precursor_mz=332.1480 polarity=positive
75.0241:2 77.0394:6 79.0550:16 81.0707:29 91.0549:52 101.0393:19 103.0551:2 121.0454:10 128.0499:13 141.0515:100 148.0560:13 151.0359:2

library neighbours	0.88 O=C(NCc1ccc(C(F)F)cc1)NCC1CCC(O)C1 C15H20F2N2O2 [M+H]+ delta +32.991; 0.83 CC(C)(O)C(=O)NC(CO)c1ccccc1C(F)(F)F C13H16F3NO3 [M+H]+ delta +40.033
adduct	[M+H]+
formula	C16H20F3NO3
smiles	C1CCCCC1(O)C(=O)NC(CO)c1ccccc1C(F)(F)F
instrument	Bruker timsTOF Pro 2
collision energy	60 eV
ccs	173.6
